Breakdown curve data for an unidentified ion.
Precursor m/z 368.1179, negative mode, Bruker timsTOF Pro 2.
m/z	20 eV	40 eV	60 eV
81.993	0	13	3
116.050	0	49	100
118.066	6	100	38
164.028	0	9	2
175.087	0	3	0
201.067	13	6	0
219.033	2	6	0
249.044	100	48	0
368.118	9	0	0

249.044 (C12H10ClN2O2-) is most intense at low collision energy but is overtaken by 116.050 (C8H6N-) at high collision energy.
{"adduct": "[M-H]-", "formula": "C20H20ClN3O2", "smiles": "O=C(NCC(=O)N1CCc2ccccc21)N1CCc2cc(Cl)ccc2C1"}
